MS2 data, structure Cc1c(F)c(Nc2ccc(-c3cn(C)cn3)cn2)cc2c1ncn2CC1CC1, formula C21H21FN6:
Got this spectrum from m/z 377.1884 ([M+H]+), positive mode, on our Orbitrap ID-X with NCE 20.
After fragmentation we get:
323.1415 / 6 C17H16FN6+, 357.1819 / 20 C21H21N6+, 377.1882 / 100 C21H22FN6+
